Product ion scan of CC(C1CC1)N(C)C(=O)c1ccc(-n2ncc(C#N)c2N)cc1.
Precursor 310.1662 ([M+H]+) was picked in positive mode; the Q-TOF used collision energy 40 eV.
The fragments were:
5 to 30%: 118.0533	129.0456	131.0609	158.0712 [C9H8N3+]	183.0676 [C10H7N4+]	185.0821 [C10H9N4+]
over 30%: 156.0566 [C9H6N3+]	211.0620 [C11H7N4O+]
Collision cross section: 182.8
